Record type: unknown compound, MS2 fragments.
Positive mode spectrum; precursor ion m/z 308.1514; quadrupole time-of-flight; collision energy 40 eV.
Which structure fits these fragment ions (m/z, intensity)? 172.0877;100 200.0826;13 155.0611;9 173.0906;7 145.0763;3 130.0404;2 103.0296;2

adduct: [M+H]+
neutral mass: 307.1433
formula: C17H17N5O
groups: amide; aniline nitrogen; nitrile; pyridine; pyrrolidine
smiles: Cc1cccc(NC(=O)C2CCCN2c2ncccc2C#N)n1
